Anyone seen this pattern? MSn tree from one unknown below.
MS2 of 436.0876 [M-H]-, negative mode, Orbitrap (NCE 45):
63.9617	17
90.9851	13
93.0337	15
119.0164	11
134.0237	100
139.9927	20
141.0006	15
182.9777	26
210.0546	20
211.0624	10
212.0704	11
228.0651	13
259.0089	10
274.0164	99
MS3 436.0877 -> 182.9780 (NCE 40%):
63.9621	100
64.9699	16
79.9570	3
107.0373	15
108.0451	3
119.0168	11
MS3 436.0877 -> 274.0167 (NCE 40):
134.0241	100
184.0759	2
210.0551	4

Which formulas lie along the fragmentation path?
C20H22NO6S2- -(C16H15NO2)-> C4H7O4S2-
C20H22NO6S2- -(C7H14O2S)-> C13H8NO4S-
1. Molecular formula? C20H23NO6S2
2. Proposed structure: C(C)(C)Oc1ccccc1NC(=O)c1ccc(S(=O)(=O)C2CCS(=O)(=O)C2)cc1
